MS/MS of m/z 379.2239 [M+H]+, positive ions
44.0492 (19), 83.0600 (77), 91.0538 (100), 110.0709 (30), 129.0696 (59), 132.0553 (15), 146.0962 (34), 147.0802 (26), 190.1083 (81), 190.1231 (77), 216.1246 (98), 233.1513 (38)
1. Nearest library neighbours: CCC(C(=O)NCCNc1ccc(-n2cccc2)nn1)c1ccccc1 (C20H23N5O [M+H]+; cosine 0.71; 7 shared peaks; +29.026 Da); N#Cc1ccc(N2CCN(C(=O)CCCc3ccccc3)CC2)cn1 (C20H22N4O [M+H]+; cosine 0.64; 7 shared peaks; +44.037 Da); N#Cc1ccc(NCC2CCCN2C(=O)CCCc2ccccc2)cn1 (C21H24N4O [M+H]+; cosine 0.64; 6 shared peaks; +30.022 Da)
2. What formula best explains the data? C21H26N6O
3. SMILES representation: Cc1nc(NCCNC(=O)CCCc2ccccc2)cc(-n2ccnc2C)n1
4. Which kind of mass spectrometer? Orbitrap ID-X
5. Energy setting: NCE 60
